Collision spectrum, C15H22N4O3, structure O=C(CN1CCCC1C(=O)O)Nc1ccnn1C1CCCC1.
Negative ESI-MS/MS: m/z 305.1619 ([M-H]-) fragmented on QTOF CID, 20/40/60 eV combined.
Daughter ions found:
- small peaks [below 5%]: 108.0199 [C4H2N3O-] 150.1034 [C8H12N3-] 154.0509 [C7H8NO3-]
- mid-size peaks [5-30%]: 82.0405 [C3H4N3-] 126.0563 [C6H8NO2-] 165.0780 [C7H9N4O-] 193.1091 [C9H13N4O-] 261.1715 [C14H21N4O-]
- big peaks [above 30% of base peak]: 233.1403 [C12H17N4O-] 305.1616 [C15H21N4O3-]
